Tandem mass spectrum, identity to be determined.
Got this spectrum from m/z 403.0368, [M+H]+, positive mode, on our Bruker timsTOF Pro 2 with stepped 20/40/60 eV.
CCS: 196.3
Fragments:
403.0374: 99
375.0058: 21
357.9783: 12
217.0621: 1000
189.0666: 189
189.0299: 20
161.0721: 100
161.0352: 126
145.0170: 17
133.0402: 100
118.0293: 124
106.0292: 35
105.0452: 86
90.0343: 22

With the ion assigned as [M+H]+, the free molecule has mass 403.0368 - 1.0073 = 402.0295.
Note: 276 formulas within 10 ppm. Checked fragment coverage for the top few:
C14H12F6N2OS2 0.0 ppm, 100%
C12H10N4O12 0.0 ppm, 100%
C18H12Cl2N4O3 +2.2 ppm, 100%
Both C18H12Cl2N4O3 and C12H10N4O12 account for the product ions equally. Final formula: C18H12Cl2N4O3 (+2.2 ppm, RDBE 14).
Proposed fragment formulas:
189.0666 C10H9N2O2+, loss of C8H4Cl2N2O
161.0721 C9H9N2O+, loss of C9H4Cl2N2O2
161.0352 C8H5N2O2+, loss of C10H8Cl2N2O
133.0402 C7H5N2O+, loss of C11H8Cl2N2O2
Bond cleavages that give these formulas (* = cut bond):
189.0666 *c1ccc2c(=O)n(CC)c(=O)[nH]c2c1
161.0352 *c1ccc2c(=O)n(*)c(=O)[nH]c2c1
Everything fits 7-[3-(2,6-dichlorophenyl)-1,2,4-oxadiazol-5-yl]-3-ethyl-1,2,3,4-tetrahydroquinazoline-2,4-dione, C18H12Cl2N4O3, SMILES CCn1c(=O)[nH]c2cc(-c3nc(-c4c(Cl)cccc4Cl)no3)ccc2c1=O.
